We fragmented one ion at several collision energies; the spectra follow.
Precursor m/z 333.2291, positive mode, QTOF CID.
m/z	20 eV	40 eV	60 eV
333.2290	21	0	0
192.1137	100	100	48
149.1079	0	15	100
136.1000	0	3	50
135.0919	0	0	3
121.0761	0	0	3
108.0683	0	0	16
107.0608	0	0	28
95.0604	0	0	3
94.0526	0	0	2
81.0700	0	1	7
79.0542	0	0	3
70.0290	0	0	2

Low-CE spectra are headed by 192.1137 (C10H14N3O+); high-CE spectra are headed by 149.1079 (C9H13N2+).
{"adduct": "[M+H]+", "fragments": "192.1137 C10H14N3O+; 149.1079 C9H13N2+; 136.1000 C8H12N2+; 108.0683 C6H8N2+; 107.0608 C6H7N2+", "formula": "C18H28N4O2", "name": "N-(2-{5H,6H,7H,8H-imidazo[1,2-a]pyridin-2-yl}ethyl)-6-oxa-9-azaspiro[4.5]decane-9-carboxamide", "smiles": "O=C(NCCc1cn2c(n1)CCCC2)N1CCOC2(CCCC2)C1"}
